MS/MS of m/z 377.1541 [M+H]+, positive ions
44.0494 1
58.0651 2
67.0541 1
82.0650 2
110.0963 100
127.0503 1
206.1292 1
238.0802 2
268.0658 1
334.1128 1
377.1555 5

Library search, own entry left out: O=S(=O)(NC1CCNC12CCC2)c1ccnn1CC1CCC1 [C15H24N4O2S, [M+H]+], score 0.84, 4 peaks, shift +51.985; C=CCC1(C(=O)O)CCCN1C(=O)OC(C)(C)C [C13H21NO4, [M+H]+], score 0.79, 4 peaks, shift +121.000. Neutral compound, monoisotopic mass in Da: 376.1466. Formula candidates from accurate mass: C19H22ClFN4O (+0.5 ppm), C18H27Cl2FN2O (-4.3 ppm), C21H22F2O4 (-4.8 ppm); 57 CHNOPSFCl formulas within 5 ppm. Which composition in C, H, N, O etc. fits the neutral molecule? C19H22ClFN4O. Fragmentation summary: 110.0963 C7H12N+. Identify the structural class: Carboxylic acids and derivatives / Carboxylic acid derivatives. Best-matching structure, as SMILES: CN1CC2C(C1)C2CN(Cc1ccc(F)c(Cl)c1)C(=O)c1cn(C)cn1. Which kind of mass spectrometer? Orbitrap ID-X. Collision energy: NCE 20.
